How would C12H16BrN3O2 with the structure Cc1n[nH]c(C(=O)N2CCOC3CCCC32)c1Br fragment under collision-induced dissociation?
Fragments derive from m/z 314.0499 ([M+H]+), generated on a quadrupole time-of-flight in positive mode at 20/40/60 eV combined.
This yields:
**dominant, > 30 %** 186.951,314.050
**intermediate, 5–30 %** 128.107,229.993
**minor, ≤ 5 %** 80.026,131.945,185.966
Collision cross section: 157.9
